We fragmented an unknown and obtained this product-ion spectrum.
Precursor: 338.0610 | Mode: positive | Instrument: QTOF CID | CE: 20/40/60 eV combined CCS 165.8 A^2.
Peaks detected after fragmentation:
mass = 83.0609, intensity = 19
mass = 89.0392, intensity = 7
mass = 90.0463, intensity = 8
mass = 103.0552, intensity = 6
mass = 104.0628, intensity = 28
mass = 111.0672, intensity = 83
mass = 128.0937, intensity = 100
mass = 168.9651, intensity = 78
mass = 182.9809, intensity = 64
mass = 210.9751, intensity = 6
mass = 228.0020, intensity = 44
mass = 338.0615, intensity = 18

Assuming [M+H]+, what neutral mass results? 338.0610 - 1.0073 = 337.0537 Da.
The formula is C13H16BrN5O (-0.3 ppm, RDBE 8).
Can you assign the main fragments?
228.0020 C9H11BrNO+, loss of C4H6N4
182.9809 C8H8Br+, loss of C5H9N5O
168.9651 C7H6Br+, loss of C6H11N5O
128.0937 C4H10N5+, loss of C9H7BrO
111.0672 C4H7N4+, loss of C9H10BrNO
104.0628 C8H8+, loss of C5H9BrN5O
90.0463 C7H6+, loss of C6H11BrN5O
Which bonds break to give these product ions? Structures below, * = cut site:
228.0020 *NC(=O)CCc1ccc(Br)cc1
182.9809 *CCc1ccc(Br)cc1
168.9651 *Cc1ccc(Br)cc1
128.0937 *NC(C)(C)c1nnn[nH]1
With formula C13H16BrN5O, the structure that explains the spectrum is CC(C)(NC(=O)CCc1ccc(Br)cc1)c1nnn[nH]1.
